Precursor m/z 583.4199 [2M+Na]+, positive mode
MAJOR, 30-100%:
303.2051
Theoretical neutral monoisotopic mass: 280.2151. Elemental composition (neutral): C16H28N2O2. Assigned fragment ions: 303.2051 C16H28N2NaO2+. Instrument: Bruker timsTOF Pro 2. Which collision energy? 20 eV. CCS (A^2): 238.0.
